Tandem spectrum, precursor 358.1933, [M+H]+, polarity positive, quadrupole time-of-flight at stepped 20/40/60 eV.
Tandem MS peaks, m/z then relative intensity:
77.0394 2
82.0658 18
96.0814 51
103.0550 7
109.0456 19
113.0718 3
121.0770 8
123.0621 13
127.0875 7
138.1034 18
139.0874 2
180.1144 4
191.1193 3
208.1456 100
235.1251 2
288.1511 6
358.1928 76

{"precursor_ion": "C20H25FN3O2+", "fragments": "109.0456 C7H6F+, 96.0814 C6H10N+, 82.0658 C5H8N+", "formula": "C20H24FN3O2", "smiles": "CC(C)c1nnc(C23CCC2CCN3C(=O)CCc2ccc(F)cc2)o1"}
